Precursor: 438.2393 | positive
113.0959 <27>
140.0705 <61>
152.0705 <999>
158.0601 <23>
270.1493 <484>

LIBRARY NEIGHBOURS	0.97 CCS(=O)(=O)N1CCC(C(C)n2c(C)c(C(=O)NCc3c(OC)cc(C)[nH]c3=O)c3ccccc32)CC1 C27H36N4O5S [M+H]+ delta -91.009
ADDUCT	[M+H]+
CANDIDATE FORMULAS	C25H31N3O4 (+1.3 ppm), C18H28F5N7 (-1.4 ppm), C23H33F2N3OS (+1.8 ppm), C17H35N5O6S (+2.8 ppm); 48 CHNOPSFCl formulas within 5 ppm
FORMULA	C25H31N3O4
PRECURSOR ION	C25H32N3O4+
FRAGMENTS	270.1493 C17H20NO2+; 152.0705 C8H10NO2+; 140.0705 C7H10NO2+
GROUPS	amide, methoxy, benzene ring, pyridine, indole
SMILES	c12ccccc1n(C(C)C1CCOCC1)c(C)c2C(=O)NCc1c(OC)cc(C)[nH]c1=O
INSTRUMENT	Orbitrap ID-X
COLLISION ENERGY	30% (normalized)
